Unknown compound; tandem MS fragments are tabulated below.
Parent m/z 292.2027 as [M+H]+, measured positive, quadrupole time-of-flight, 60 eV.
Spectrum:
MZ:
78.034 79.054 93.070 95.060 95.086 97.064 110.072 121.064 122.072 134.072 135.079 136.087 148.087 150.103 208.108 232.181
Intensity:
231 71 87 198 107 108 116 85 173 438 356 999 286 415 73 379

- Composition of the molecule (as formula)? C16H25N3O2
- Enter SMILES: COC(=O)C1CCc2nnc(CCC3CCCCC3)n2C1
- Known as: methyl 3-(2-cyclohexylethyl)-5H,6H,7H,8H-[1,2,4]triazolo[4,3-a]pyridine-6-carboxylate
